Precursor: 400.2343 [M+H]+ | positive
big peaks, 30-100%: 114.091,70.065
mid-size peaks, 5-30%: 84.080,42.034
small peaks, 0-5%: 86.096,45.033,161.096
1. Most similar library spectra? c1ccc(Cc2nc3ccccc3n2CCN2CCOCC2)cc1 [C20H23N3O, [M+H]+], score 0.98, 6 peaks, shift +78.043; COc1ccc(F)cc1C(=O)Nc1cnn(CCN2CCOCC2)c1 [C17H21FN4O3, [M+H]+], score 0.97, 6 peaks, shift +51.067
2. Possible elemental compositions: C21H29N5O3 (0.0 ppm), C13H33N7O5S (+1.6 ppm), C17H33F3N3O2P (+1.9 ppm), C21H32ClF2N3 (+4.4 ppm); 26 CHNOPSFCl formulas within 5 ppm
3. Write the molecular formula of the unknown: C21H29N5O3
4. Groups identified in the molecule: methoxy; tertiary amine; urea; benzene ring; morpholine; pyrrolidine; pyrazole
5. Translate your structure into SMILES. COc1ccc(C2CCCN2C(=O)Nc2cnn(CCN3CCOCC3)c2)cc1
6. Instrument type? Orbitrap ID-X
7. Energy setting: 60% (normalized)
